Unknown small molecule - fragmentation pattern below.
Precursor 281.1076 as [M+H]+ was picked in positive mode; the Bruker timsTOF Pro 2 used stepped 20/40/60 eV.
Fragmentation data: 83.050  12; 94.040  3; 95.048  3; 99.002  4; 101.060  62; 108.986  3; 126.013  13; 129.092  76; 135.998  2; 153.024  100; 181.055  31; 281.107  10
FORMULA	C12H16N4O2S
SMILES	CCOC(=O)CCC(C)Sc1nc2ncncc2[nH]1
